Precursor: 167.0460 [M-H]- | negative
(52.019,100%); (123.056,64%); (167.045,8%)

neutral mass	168.0535
formula	C7H8N2O3
fragments	123.056 C6H7N2O-
groups	carboxylic acid
smiles	CCn1nc(C(=O)O)ccc1=O
instrument	Orbitrap ID-X
collision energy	NCE 15%
